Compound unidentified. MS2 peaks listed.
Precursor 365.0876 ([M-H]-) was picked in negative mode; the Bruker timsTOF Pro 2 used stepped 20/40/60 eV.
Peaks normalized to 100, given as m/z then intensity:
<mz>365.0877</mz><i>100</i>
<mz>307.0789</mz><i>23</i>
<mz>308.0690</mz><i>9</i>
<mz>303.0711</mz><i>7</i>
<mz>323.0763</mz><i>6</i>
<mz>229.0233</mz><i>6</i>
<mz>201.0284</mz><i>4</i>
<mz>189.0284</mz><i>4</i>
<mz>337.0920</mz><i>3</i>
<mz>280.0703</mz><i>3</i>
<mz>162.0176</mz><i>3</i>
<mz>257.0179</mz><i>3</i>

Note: [M-H]- assumed; M = 365.0876 + 1.0073 = 366.0949 Da.
Taking C16H13F3N4O3 from the 141 candidates at 10 ppm (+2.5 ppm error, RDBE 11).
Explained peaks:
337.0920 C15H12F3N4O2-, loss of carbon monoxide (CO)
323.0763 C14H10F3N4O2-, loss of C2H2O
307.0789 C14H10F3N4O-, loss of C2H2O2
280.0703 C13H9F3N3O-, loss of C3H3NO2
229.0233 C9H4F3N2O2-, loss of C7H8N2O
201.0284 C8H4F3N2O-, loss of C8H8N2O2
189.0284 C7H4F3N2O-, loss of C9H8N2O2
Answer: C16H13F3N4O3, c1(C(F)(F)F)cc2c(c(NC(=O)c3cnc(C)nc3C)c1)OCC(=O)N2
